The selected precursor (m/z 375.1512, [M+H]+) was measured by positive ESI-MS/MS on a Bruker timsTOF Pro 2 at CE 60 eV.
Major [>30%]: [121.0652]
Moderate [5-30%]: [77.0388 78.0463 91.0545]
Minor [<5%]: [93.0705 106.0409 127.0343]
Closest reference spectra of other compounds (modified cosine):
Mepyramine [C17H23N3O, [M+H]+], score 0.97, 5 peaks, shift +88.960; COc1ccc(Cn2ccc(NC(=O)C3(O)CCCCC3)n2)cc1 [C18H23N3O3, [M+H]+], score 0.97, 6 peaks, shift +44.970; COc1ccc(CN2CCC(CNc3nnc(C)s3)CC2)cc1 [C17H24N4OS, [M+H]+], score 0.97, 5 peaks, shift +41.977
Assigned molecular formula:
C20H20F2N2O3
What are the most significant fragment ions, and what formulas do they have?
121.0652 C8H9O+; 91.0545 C7H7+; 78.0463 C6H6+; 77.0388 C6H5+
Telltale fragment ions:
121.0652 = methoxybenzyl, 91.0545 = benzyl/tropylium, 77.0388 = phenyl
Putative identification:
2-(2,5-difluorophenyl)-N-{1-[(4-methoxyphenyl)methyl]-2-oxopyrrolidin-3-yl}acetamide
Structure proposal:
COc1ccc(CN2CCC(NC(=O)Cc3cc(F)ccc3F)C2=O)cc1
